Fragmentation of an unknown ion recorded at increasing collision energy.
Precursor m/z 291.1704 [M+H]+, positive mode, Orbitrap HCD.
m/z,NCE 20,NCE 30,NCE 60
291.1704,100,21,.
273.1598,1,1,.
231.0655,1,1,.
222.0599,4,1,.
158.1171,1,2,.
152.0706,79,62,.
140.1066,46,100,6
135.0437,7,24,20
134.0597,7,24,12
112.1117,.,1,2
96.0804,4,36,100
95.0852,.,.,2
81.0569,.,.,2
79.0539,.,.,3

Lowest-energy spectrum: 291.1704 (C16H23N2O3+) on top. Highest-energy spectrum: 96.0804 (C6H10N+) on top.
Fragments: 152.0706 C8H10NO2+, 140.1066 C8H14NO+, 135.0437 C8H7O2+, 134.0597 C8H8NO+, 96.0804 C6H10N+
Formula: C16H22N2O3
Smiles: O=C(CCC1CCCNC1)NCc1ccccc1C(=O)O
